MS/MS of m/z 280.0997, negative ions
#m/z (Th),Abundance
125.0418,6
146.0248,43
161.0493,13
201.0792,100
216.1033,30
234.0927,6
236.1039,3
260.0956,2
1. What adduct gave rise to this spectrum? [M-H]-
2. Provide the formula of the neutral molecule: C14H16FNO4
3. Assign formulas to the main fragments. 234.0927 C13H13FNO2-; 216.1033 C13H14NO2-; 201.0792 C12H11NO2-; 146.0248 C8H4NO2-; 125.0418 C7H6FO-
4. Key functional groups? carboxylic acid; amide; methoxy; benzene ring; aryl fluoride
5. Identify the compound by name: 2-[N-(cyclopropylmethyl)-1-(2-fluoro-4-methoxyphenyl)formamido]acetic acid
6. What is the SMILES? COc1ccc(C(=O)N(CC(=O)O)CC2CC2)c(F)c1
7. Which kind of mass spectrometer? Bruker timsTOF Pro 2
8. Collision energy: 20 eV
9. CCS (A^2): 177.4
